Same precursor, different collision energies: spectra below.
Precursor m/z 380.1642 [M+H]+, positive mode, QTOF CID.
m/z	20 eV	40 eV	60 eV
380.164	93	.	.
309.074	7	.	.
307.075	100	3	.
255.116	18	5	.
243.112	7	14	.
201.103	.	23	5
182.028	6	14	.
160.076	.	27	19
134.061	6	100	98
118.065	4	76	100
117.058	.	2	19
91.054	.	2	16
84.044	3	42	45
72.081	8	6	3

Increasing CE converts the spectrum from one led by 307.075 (C14H15N2O4S+) to one led by 118.065 (C8H8N+).
Assigned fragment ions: 307.075 C14H15N2O4S+; 255.116 C12H19N2O2S+; 243.112 C14H15N2O2+; 201.103 C12H13N2O+; 182.028 C8H8NO2S+; 160.076 C10H10NO+; 134.061 C8H8NO+; 118.065 C8H8N+. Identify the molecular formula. C18H25N3O4S. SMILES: c1cc2c(cc1S(=O)(=O)N(CC)CC)CCN2C(=O)CC1CCC(=O)N1.
